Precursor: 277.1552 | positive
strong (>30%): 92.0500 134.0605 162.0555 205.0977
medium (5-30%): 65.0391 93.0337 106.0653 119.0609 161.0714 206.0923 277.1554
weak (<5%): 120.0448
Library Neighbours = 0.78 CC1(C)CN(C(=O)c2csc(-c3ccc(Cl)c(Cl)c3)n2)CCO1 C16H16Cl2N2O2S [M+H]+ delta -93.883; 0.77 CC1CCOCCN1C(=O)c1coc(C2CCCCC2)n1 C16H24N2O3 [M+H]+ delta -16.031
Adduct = [M+H]+
Neutral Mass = 276.1474
Candidate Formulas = C8H20N8OS (-0.6 ppm), C15H20N2O3 (+1.9 ppm), C9H21N6O2P (+5.7 ppm); 13 CHNOPSFCl formulas within 10 ppm
Formula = C15H20N2O3
Fragments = 205.0977 C11H13N2O2+; 162.0555 C9H8NO2+; 134.0605 C8H8NO+; 92.0500 C6H6N+; 65.0391 C5H5+
Rdbe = 7
Smiles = CC(=O)Nc1cccc(C(=O)N2CCOCC2(C)C)c1
Instrument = Bruker timsTOF Pro 2
Collision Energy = stepped 20/40/60 eV
Ccs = 164.8
